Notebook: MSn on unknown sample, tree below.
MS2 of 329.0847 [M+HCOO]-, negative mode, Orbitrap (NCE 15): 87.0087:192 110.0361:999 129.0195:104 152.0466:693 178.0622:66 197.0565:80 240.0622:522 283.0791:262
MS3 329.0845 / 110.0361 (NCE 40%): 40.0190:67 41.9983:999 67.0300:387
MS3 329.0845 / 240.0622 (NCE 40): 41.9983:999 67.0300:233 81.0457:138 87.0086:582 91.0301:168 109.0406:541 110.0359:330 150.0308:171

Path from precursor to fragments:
C10H13N6O7-, minus C6H9N3O6 gives C4H4N3O-
C10H13N6O7-, minus CH3N3O2 gives C9H10N3O5-
Based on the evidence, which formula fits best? C9H12N6O5. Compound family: Organooxygen compounds / Carbohydrates and carbohydrate conjugates. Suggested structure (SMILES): [N-]=[N+]=NC1(CO)OC(n2ccc(N)nc2=O)C(O)C1O. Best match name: 4'-Azidocytidine.
